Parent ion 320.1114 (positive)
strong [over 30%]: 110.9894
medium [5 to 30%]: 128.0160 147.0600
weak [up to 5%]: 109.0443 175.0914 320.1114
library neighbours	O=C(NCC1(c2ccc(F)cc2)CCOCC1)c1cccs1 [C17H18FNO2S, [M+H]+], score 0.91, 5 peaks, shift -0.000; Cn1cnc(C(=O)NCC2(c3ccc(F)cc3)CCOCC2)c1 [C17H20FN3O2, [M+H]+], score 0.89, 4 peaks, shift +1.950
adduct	[M+H]+
candidate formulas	C9H14FN7O5 (+0.2 ppm), C17H18FNO2S (-0.3 ppm), C20H17NOS (+3.3 ppm), C14H19F2NO3S (-3.9 ppm); 26 CHNOPSFCl formulas within 5 ppm
formula	C17H18FNO2S
diagnostic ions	109.0443 = fluorobenzyl
groups	amide, benzene ring, thiophene, aryl fluoride
smiles	O=C(NCC1(c2ccc(F)cc2)CCOCC1)c1ccsc1
instrument	Orbitrap ID-X
collision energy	NCE 30%
